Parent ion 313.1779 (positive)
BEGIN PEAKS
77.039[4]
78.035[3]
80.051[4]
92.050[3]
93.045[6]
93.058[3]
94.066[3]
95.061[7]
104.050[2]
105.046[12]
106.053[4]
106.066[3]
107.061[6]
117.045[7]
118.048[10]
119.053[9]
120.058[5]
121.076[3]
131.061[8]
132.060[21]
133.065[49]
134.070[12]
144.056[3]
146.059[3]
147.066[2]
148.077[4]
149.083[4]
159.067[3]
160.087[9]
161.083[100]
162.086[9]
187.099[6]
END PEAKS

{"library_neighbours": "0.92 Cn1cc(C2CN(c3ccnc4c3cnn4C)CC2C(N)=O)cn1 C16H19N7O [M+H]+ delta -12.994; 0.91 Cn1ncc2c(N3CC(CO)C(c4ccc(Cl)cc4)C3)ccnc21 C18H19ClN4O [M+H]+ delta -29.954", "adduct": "[M+H]+", "neutral_mass": "312.1699", "candidate_formulas": "C13H21FN6O2 (-1.2 ppm), C13H29O6P (+1.4 ppm), C16H20N6O (+2.4 ppm), C12H25FN2O6 (+3.1 ppm), C10H22F2N6O3 (-4.9 ppm); 31 CHNOPSFCl formulas within 10 ppm", "formula": "C16H20N6O", "smiles": "Cn1cc(C2CN(c3ccnc4c3cnn4C)CC2CO)cn1", "instrument": "Bruker timsTOF Pro 2", "collision_energy": "60 eV", "ccs": "178.0"}
